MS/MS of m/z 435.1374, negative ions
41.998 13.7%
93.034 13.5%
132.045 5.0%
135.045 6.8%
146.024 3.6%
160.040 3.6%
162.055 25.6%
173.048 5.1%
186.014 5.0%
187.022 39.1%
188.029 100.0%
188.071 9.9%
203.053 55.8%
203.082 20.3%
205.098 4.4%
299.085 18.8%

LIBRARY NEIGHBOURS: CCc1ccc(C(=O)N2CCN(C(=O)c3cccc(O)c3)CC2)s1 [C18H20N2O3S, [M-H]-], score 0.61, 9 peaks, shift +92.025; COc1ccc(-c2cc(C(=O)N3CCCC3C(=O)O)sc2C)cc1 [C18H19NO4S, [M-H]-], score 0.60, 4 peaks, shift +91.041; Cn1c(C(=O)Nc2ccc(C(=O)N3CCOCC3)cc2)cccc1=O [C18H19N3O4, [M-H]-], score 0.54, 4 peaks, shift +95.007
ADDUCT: [M-H]-
NEUTRAL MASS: 436.1457
CANDIDATE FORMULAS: C24H24N2O4S (-2.3 ppm), C16H26ClFN6O3S (-3.0 ppm), C16H25FN4O7S (+4.3 ppm), C13H21FN8O8 (-4.5 ppm); 122 CHNOPSFCl formulas within 5 ppm
FORMULA: C24H24N2O4S
DIAGNOSTIC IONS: 41.998 = cyanate
GROUPS: amide; phenol; methoxy; benzene ring; piperazine; thiophene
SMILES: c1(C)sc(C(=O)N2CCN(C(=O)c3cccc(O)c3)CC2)cc1-c1ccc(OC)cc1
INSTRUMENT: Orbitrap ID-X
COLLISION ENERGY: NCE 60
